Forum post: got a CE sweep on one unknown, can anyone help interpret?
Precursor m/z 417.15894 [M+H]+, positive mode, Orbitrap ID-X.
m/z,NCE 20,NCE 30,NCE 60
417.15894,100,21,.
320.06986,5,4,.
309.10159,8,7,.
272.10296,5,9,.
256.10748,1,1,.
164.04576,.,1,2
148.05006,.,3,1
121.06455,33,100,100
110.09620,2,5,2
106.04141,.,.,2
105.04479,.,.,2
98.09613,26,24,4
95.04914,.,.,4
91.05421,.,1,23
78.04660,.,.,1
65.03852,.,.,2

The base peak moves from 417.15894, C20H25N4O4S+, at the lowest energy to 121.06455, C8H9O+, at the highest.
For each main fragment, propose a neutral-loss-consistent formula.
121.06455 C8H9O+; 98.09613 C6H12N+; 91.05421 C7H7+
Molecular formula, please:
C20H24N4O4S
Suggested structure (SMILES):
COc1cccc(Cn2nc3ccc(S(=O)(=O)N4CCC(C)CC4)cn3c2=O)c1
